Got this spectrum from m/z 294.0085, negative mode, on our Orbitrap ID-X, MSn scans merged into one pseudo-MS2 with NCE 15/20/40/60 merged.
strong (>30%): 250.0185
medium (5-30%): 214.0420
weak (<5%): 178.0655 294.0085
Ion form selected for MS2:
[M-H]-
What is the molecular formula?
C14H11Cl2NO2
Identify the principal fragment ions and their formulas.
250.0185 C13H10Cl2N-, 214.0420 C13H9ClN-, 178.0655 C13H8N-
Loss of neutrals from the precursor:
CO2 (carbon dioxide) to 250.0185
Putative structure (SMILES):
O=C(O)Cc1ccccc1Nc1c(Cl)cccc1Cl
Proposed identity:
diclofenac
